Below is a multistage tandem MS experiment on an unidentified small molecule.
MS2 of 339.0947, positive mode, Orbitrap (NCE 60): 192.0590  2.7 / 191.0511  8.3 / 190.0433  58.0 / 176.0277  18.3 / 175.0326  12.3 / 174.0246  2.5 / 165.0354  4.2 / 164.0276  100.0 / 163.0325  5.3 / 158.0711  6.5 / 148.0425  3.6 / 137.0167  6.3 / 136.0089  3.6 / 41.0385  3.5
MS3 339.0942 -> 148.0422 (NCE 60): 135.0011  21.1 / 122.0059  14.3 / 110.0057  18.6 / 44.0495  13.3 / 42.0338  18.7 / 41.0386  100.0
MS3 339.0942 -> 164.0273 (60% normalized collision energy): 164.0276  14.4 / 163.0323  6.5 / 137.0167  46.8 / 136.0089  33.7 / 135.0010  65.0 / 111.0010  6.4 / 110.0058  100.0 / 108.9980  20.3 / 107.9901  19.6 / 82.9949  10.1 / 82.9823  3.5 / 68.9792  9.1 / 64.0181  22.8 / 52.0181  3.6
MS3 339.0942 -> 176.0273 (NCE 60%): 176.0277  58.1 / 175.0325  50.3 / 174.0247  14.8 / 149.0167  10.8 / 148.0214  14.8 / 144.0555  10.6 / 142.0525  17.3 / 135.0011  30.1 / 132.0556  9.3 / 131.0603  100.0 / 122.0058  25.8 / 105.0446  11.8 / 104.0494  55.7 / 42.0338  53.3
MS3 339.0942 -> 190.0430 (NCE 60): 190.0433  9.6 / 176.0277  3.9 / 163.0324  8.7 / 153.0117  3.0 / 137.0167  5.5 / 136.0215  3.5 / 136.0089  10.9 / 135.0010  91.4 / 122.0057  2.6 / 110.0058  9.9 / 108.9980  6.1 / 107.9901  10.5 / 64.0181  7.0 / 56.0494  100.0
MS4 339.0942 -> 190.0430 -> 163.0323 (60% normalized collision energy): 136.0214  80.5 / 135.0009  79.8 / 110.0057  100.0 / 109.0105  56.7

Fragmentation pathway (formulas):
C14H19N4O2S2+ -(C9H9N3S)-> C5H10NO2S+
C14H19N4O2S2+ -(C7H13NO2S)-> C7H6N3S+
C14H19N4O2S2+ -(C6H13NO2S)-> C8H6N3S+
C14H19N4O2S2+ -(C5H11NO2S)-> C9H8N3S+ -(CHN)-> C8H7N2S+
1. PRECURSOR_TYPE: [M+H]+
2. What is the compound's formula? C14H18N4O2S2
3. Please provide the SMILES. CN(CC1CN(c2ncnc3ccsc23)C1)S(=O)(=O)C1CC1
4. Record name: N-methyl-N-[(1-{thieno[3,2-d]pyrimidin-4-yl}azetidin-3-yl)methyl]cyclopropanesulfonamide
